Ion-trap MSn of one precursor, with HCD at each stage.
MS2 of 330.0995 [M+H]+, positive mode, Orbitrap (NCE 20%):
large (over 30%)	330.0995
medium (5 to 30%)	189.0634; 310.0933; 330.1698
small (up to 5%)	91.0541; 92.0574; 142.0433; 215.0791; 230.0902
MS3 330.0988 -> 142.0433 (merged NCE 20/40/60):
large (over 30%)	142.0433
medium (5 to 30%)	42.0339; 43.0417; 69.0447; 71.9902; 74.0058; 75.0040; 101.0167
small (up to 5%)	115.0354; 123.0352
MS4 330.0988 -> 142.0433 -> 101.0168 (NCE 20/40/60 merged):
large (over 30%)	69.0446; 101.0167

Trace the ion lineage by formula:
C13H15F3N5S+ -(C8H7F3N2)-> C5H8N3S+ -(C2H3N)-> C3H5N2S+
{"formula": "C13H14F3N5S", "smiles": "Cc1nsc(N2CCN(c3ccc(C(F)(F)F)cn3)CC2)n1"}
